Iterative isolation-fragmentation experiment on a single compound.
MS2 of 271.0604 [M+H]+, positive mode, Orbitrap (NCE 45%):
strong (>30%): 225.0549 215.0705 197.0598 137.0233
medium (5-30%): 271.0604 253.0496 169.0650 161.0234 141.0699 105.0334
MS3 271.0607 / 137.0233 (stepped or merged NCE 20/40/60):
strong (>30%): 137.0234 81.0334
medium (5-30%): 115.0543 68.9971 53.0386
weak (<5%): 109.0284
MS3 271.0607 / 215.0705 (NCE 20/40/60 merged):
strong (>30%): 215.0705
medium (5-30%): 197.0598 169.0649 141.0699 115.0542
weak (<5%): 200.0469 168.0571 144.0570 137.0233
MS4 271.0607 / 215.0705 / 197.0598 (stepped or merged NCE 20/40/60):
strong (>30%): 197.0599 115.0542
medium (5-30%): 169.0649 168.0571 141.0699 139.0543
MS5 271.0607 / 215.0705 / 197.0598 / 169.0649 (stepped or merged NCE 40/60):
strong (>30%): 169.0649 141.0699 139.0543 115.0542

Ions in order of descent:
C15H11O5+, minus C2O2 gives C13H11O3+, minus H2O gives C13H9O2+, minus CO gives C12H9O+
Formula: C15H10O5
Class: Flavones
Np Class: Shikimates and Phenylpropanoids > Flavonoids > Flavones
Smiles: c1c(O)ccc2c(=O)cc(-c3ccc(O)c(O)c3)oc12
Name: 7,3',4'-Trihydroxyflavone
Reported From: Vicia faba, Trigonella foenum-graecum, among others
